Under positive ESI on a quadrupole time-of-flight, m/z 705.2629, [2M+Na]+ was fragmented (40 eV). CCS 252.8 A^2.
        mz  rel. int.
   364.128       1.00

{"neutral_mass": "341.1376", "formula": "C18H19N3O4"}
